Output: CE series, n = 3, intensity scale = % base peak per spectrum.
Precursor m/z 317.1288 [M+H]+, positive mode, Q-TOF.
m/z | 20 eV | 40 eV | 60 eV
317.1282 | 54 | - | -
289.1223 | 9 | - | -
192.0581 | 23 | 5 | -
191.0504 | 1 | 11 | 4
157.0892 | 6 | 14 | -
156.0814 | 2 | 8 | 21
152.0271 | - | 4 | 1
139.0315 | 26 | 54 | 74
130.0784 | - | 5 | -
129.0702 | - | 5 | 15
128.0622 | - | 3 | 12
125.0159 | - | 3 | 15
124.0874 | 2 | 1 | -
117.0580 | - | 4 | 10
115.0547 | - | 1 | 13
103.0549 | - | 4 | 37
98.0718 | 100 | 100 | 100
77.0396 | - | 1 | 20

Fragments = 139.0315 C8H8Cl+, 125.0159 C7H6Cl+, 103.0549 C8H7+, 98.0718 C4H8N3+, 77.0396 C6H5+
Formula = C15H17ClN6
Smiles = Cc1nc(C)n(Cc2cn(Cc3ccc(Cl)cc3C)nn2)n1
